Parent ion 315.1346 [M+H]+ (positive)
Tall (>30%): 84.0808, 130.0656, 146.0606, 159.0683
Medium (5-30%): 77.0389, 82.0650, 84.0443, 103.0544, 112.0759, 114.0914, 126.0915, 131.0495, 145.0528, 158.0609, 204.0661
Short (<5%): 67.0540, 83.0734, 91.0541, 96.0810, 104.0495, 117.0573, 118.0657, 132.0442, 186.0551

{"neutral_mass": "314.1267", "formula": "C17H18N2O4", "fragments": "159.0683 C10H9NO+; 146.0606 C9H8NO+; 130.0656 C9H8N+; 112.0759 C6H10NO+; 84.0808 C5H10N+", "groups": "carboxylic acid; amide; benzene ring; pyridine; piperidine", "smiles": "O=C(O)C1CCCCN1C(=O)Cn1ccc(=O)c2ccccc21", "instrument": "Bruker timsTOF Pro 2", "collision_energy": "60 eV", "ccs": "170.9"}
